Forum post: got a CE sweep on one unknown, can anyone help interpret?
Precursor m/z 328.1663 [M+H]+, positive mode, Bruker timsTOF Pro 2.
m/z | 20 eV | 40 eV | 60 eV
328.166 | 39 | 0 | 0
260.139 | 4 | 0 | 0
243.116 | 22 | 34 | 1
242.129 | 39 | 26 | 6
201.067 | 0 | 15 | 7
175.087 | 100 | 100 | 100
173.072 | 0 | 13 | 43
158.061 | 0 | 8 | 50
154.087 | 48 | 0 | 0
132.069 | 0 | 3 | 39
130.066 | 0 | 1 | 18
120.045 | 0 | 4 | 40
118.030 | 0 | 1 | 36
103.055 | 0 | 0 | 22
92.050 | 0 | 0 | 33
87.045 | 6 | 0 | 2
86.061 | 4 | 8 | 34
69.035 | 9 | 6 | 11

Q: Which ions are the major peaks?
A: 243.116 C14H15N2O2+; 242.129 C14H16N3O+; 201.067 C11H9N2O2+; 175.087 C10H11N2O+; 173.072 C10H9N2O+; 158.061 C10H8NO+; 154.087 C8H12NO2+; 132.069 C8H8N2+
Q: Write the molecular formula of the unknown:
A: C18H21N3O3
Q: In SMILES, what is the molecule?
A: Cc1cnc(-c2cccc(NC(=O)CCCNC(=O)C3CC3)c2)o1
Q: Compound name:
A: 4-(cyclopropylformamido)-N-[3-(5-methyl-1,3-oxazol-2-yl)phenyl]butanamide
